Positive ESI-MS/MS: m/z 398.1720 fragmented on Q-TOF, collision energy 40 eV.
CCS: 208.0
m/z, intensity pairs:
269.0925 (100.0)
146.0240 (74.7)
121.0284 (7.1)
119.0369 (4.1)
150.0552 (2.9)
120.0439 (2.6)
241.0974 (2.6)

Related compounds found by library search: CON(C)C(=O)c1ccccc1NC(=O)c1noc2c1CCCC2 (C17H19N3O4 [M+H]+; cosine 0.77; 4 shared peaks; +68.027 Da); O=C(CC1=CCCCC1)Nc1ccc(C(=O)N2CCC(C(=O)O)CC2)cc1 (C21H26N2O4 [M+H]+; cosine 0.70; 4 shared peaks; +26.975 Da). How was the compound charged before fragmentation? [M+H]+. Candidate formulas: C21H23N3O5 (+2.4 ppm), C15H24N7O4P (+5.0 ppm), C12H22F3N9OS (+6.8 ppm); 106 CHNOPSFCl formulas within 10 ppm. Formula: C21H23N3O5. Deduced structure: O=C(Nc1ccc(C(=O)N2CCC(C(=O)O)CC2)cc1)c1noc2c1CCCC2.
